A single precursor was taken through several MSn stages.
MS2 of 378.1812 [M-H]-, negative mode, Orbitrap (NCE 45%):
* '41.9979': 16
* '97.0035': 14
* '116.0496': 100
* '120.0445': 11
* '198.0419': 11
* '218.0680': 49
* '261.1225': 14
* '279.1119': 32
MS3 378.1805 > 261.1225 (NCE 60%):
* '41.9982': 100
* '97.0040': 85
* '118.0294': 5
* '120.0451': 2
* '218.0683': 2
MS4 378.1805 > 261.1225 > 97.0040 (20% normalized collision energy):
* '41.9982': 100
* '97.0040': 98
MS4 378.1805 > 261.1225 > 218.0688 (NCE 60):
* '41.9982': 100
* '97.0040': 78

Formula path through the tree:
C22H24N3O3- -(C8H7N)-> C14H17N2O3- -(C3H7)-> C11H10N2O3-
- Candidate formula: C22H25N3O3
- Suggested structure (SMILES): c1cccc2cc(C(=O)NC(C(=O)NCc3ccc(OC)cc3)C(C)C)[nH]c12
- Compound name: EiM08-08769
